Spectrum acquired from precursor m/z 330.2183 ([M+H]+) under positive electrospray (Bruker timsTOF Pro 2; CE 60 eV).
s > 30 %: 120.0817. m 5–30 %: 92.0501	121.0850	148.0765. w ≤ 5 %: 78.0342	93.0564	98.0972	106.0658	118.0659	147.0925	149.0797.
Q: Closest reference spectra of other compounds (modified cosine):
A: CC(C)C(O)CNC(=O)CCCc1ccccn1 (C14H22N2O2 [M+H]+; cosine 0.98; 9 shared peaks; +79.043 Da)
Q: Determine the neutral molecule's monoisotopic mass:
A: 329.2103
Q: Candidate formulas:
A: C19H27N3O2 (+2.1 ppm), C14H28ClN7 (+4.7 ppm), C14H25F2N7 (-8.9 ppm); 19 CHNOPSFCl formulas within 10 ppm
Q: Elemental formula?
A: C19H27N3O2
Q: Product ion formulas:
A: 148.0765 C9H10NO+; 120.0817 C8H10N+; 92.0501 C6H6N+
Q: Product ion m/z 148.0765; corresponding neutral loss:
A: C10H18N2O
Q: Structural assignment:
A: C=CCNC(=O)C1(NC(=O)CCCc2ccccn2)CCCCC1
Q: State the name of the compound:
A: N-(prop-2-en-1-yl)-1-[4-(pyridin-2-yl)butanamido]cyclohexane-1-carboxamide
